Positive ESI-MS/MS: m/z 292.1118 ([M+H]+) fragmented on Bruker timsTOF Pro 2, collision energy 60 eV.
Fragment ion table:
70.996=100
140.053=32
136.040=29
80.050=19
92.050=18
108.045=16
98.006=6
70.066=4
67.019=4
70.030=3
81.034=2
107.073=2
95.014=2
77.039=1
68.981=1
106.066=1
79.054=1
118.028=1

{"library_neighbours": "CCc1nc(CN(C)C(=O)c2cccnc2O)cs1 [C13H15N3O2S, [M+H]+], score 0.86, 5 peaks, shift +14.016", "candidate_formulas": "C22H13N (-0.9 ppm), C14H17N3O2S (+1.3 ppm), C12H22NO3PS (-4.4 ppm), C12H16F3N3S (+9.7 ppm); 36 CHNOPSFCl formulas within 10 ppm", "formula": "C14H17N3O2S", "fragments": "140.053 C7H10NS+, 136.040 C7H6NO2+, 108.045 C6H6NO+, 98.006 C4H4NS+, 92.050 C6H6N+, 80.050 C5H6N+", "rdbe": "8", "smiles": "Cc1cc(=O)c(C(=O)NCc2csc(C(C)C)n2)c[nH]1", "name": "6-methyl-4-oxo-N-{[2-(propan-2-yl)-1,3-thiazol-4-yl]methyl}-1,4-dihydropyridine-3-carboxamide"}
